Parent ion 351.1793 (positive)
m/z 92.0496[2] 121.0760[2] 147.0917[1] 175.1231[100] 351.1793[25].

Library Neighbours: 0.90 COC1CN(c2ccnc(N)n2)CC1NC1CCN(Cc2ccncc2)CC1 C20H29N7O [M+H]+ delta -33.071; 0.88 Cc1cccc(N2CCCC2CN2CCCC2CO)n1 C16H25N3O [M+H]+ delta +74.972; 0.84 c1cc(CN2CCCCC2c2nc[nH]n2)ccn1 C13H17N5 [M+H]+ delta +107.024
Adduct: [M+H]+
Neutral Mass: 350.1718
Candidate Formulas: C14H27ClN4O4 (-0.2 ppm), C18H21F3N4 (+0.5 ppm), C23H26OS (+4.5 ppm); 22 CHNOPSFCl formulas within 5 ppm
Formula: C18H21F3N4
Precursor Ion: C18H22F3N4+
Fragments: 175.1231 C11H15N2+
Smiles: CN(c1ncccc1C(F)(F)F)C1CCCN(Cc2ccncc2)C1
Name: N-methyl-N-{1-[(pyridin-4-yl)methyl]piperidin-3-yl}-3-(trifluoromethyl)pyridin-2-amine
Instrument: Orbitrap ID-X
Collision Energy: 30% (normalized)
